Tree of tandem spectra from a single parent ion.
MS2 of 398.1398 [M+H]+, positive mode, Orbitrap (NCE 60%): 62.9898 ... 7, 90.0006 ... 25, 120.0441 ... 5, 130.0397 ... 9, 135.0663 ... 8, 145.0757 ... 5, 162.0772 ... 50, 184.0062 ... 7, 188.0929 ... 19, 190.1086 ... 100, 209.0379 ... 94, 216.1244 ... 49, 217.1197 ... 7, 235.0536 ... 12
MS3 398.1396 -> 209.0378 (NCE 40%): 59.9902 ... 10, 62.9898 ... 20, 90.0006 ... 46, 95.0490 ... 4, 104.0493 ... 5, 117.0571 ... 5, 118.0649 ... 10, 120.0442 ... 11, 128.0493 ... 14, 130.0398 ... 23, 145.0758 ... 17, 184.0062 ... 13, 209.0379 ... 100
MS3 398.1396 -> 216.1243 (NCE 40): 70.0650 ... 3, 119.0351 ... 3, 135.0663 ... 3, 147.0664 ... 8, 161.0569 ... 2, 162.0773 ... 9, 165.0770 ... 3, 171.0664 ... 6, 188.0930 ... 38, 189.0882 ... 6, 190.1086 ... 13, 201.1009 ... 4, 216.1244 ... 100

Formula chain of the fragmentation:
C18H20N7O2S+ -(C9H11N5)-> C9H9N2O2S+
C18H20N7O2S+ -(C7H6N2O2S)-> C11H14N5+
FORMULA: C18H19N7O2S
SMILES: c12ncnc(N3CCN(C4=NS(=O)(=O)c5ccccc54)CC3)c1ncn2CC
